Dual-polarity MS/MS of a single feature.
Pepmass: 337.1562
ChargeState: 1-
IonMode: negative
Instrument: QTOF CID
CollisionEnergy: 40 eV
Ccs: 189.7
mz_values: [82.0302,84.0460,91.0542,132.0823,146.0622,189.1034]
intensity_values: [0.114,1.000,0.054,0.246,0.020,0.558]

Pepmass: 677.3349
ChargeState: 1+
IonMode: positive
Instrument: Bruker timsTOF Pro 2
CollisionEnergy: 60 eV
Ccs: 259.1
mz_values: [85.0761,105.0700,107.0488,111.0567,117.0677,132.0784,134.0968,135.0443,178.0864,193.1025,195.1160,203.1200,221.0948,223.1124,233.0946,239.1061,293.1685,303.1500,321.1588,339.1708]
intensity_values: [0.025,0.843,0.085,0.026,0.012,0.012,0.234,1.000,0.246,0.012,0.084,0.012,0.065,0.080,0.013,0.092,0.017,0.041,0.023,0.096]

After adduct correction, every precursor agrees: 338.1635 from 337.1562 as [M-H]-, 338.1638 from 677.3349 as [2M+H]+.
- Based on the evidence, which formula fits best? C20H22N2O3
- What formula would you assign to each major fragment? from the [2M+H]+ precursor, 339.1708 C20H23N2O3+; 178.0864 C10H12NO2+; 135.0443 C8H7O2+; 134.0968 C9H12N+; 105.0700 C8H9+
- Compound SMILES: Cc1ccc(CN2CCC(NCc3ccc(C(=O)O)cc3)C2=O)cc1
